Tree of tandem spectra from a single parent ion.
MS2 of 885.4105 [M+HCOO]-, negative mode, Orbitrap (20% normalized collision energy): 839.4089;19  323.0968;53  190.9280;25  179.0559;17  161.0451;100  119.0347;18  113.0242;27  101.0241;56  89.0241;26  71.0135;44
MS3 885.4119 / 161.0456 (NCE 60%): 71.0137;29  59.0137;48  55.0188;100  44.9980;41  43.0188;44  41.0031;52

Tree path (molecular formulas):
C43H65O19-, minus C37H56O14 gives C6H9O5-
1. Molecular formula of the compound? C42H64O17
2. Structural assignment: COC1CC(OC2CCC3(C)C(=CCC4C3CCC3(C)C(C5=CC(=O)OC5)CCC43O)C2)OC(C)C1OC1OC(COC2OC(CO)C(O)C(O)C2O)C(O)C(O)C1O
